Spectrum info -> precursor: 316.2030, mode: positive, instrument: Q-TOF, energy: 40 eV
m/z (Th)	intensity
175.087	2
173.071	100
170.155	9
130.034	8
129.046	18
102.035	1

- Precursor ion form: [M+H]+
- Neutral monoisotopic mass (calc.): 315.1947
- Proposed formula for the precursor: C18H26N3O2+
- Dominant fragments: 173.071 C10H9N2O+, 170.155 C10H20NO+, 129.046 C8H5N2+
- m/z 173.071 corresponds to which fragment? C10H9N2O+
- Neutral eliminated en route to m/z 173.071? C8H17NO
- So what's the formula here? C18H25N3O2
- Hydrogen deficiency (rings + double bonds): 8
- What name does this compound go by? 3-{2-[3-(hydroxymethyl)-3-propylpyrrolidin-1-yl]ethyl}-3,4-dihydroquinazolin-4-one
- Please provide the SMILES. c1cccc2ncn(CCN3CCC(CO)(CCC)C3)c(=O)c12
